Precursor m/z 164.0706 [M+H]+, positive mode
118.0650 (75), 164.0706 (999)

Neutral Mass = 163.0633
Formula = C9H9NO2
Rdbe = 6
Smiles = O=C(O)C1Cc2ccncc2C1
Instrument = Orbitrap ID-X
Collision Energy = NCE 20%
